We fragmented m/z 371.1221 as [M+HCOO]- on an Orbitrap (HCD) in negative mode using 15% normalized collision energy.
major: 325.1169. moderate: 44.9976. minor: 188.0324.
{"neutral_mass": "326.1242", "formula": "C16H17F3N2O2", "groups": "amide; alcohol; benzene ring; trifluoromethyl", "smiles": "c1c(C(=O)NCCC(O)c2cccn2C)cccc1C(F)(F)F"}
